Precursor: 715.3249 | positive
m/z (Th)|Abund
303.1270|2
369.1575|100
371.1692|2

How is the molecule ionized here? [2M+Na]+
Determine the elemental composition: C22H22N2O2
What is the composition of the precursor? C44H44N4NaO4+
Write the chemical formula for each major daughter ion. 369.1575 C22H22N2NaO2+
Instrument: Bruker timsTOF Pro 2
Energy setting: stepped 20/40/60 eV
Collision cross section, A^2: 272.8
